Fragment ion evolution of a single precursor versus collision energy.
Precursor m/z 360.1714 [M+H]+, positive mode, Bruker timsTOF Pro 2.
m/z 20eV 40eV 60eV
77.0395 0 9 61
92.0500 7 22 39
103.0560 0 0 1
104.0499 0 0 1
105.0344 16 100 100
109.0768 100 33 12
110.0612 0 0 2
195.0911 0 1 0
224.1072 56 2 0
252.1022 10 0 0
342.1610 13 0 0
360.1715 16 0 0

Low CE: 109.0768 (C6H9N2+) most intense. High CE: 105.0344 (C7H5O+) most intense.
1. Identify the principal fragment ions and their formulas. 342.1610 C22H20N3O+; 224.1072 C15H14NO+; 109.0768 C6H9N2+; 105.0344 C7H5O+; 92.0500 C6H6N+; 77.0395 C6H5+
2. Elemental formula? C22H21N3O2
3. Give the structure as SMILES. c1ccccc1CC(NC(=O)c1ccccc1)C(=O)NCc1ccccn1
